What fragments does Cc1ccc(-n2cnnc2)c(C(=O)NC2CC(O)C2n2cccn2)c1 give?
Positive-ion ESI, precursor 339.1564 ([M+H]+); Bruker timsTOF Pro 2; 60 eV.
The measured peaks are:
+++ [over 30%]: 77.0394	104.0501	144.0454	159.0558	186.0668. ++ [5 to 30%]: 116.0501	130.0658	131.0612.
Ion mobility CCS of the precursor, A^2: 182.5
